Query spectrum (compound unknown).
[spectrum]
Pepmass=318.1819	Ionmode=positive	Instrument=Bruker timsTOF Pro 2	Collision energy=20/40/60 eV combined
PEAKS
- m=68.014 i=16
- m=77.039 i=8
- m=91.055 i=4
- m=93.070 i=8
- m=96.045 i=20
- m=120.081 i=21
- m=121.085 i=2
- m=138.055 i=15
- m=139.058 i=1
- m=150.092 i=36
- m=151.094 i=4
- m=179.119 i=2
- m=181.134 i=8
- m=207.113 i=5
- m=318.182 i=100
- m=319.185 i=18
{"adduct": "[M+H]+", "neutral_mass": "317.1739", "precursor_ion": "C17H24N3O3+", "fragments": "150.092 C9H12NO+; 138.055 C7H8NO2+; 120.081 C8H10N+; 96.045 C5H6NO+; 68.014 C3H2NO+", "formula": "C17H23N3O3", "rdbe": "8", "groups": "amide; methoxy; pyridine", "smiles": "CCc1noc(C)c1C(=O)N(C)Cc1ncc(C)c(OC)c1C"}
